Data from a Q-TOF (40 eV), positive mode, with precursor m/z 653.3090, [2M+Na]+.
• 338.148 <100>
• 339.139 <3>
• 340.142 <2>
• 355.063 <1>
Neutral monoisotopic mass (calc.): 315.1583
Deduce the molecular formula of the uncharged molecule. C17H21N3O3
What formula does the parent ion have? C34H42N6NaO6+
